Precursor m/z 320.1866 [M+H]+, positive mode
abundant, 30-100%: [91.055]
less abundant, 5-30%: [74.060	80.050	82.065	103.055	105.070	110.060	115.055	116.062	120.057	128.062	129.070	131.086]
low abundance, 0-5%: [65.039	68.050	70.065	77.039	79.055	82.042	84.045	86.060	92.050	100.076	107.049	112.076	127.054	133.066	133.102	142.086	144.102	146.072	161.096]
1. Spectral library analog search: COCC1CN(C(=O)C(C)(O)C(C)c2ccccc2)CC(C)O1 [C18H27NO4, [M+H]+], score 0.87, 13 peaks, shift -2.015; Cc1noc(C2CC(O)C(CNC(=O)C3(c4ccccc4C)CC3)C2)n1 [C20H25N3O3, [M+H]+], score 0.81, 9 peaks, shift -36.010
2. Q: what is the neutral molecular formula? C18H25NO4
3. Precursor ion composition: C18H26NO4+
4. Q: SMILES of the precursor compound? COC1CC(CO)N(C(=O)COc2ccc3c(c2)CCCC3)C1
5. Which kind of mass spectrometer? Bruker timsTOF Pro 2
6. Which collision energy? 60 eV
7. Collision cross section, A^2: 182.2
